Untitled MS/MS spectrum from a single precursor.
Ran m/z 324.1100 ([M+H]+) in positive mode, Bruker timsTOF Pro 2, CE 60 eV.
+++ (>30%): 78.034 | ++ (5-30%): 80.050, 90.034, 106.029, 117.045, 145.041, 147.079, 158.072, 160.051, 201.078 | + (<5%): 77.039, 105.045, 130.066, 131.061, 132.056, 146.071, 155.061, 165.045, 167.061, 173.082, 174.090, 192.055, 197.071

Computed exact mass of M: 323.1018. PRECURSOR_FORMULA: C16H14N5O3+. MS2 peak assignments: 201.078 C10H9N4O+, 173.082 C9H9N4+, 158.072 C9H8N3+, 106.029 C6H4NO+, 105.045 C6H5N2+, 90.034 C6H4N+, 80.050 C5H6N+, 78.034 C5H4N+. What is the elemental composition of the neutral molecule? C16H13N5O3. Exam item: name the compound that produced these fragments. 5-{[3-(5-methyl-1H-1,2,4-triazol-3-yl)phenyl]carbamoyl}pyridine-2-carboxylic acid. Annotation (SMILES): Cc1nc(-c2cccc(NC(=O)c3ccc(C(=O)O)nc3)c2)n[nH]1.
